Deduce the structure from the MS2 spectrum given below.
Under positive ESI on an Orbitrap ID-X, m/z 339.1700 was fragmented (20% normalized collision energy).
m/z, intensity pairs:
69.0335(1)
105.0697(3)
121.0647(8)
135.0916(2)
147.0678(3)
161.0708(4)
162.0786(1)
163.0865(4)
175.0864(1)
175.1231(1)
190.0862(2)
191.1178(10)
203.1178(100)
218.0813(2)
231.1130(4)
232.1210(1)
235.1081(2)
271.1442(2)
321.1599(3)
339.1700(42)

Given [M+H]+, one obtains M = 339.1700 - 1.0073 = 338.1627 Da.
Exam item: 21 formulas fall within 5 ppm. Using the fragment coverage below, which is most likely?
C20H22N2O3 -0.9 ppm, 100%
C15H23ClN6O +1.6 ppm, 95%
C13H22N8OS -3.0 ppm, 99%
C17H23FN2O4 -4.3 ppm, 96%
The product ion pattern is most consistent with C20H22N2O3 (mass error -0.9 ppm, RDBE 11).
Fragment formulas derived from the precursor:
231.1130 C13H15N2O2+, loss of C7H8O
203.1178 C12H15N2O+, loss of C8H8O2
191.1178 C11H15N2O+, loss of C9H8O2
161.0708 C9H9N2O+, loss of C11H14O2
121.0647 C8H9O+, loss of C12H14N2O2
Match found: C20H22N2O3 / Cc1ccc(NC(=O)COc2ccccc2C)cc1NC(=O)C1CC1
